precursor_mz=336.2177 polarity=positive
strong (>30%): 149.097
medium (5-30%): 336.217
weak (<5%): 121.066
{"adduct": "[M+H]+", "neutral_mass": "335.2097", "candidate_formulas": "C16H30FNO5 (-1.1 ppm), C19H29NO4 (+2.3 ppm), C12H26FN7O3 (+6.9 ppm), C14H27F2N5O2 (-8.5 ppm), C17H28F3NO2 (+9.6 ppm); 16 CHNOPSFCl formulas within 10 ppm", "formula": "C19H29NO4", "groups": "amide; methoxy; benzene ring; morpholine", "smiles": "COCC1CN(C(=O)C(C)(C)c2ccccc2OC)CC(C)(C)O1", "instrument": "Bruker timsTOF Pro 2", "collision_energy": "20 eV", "ccs": "175.3"}
